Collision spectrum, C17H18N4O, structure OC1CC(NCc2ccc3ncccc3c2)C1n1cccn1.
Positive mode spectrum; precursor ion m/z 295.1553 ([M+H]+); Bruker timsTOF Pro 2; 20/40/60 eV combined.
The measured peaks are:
s > 30 %: 142.0658
m 5–30 %: 115.0548, 116.0515, 141.0580, 295.1560
w ≤ 5 %: 209.1087, 210.1034
CCS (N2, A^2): 170.5
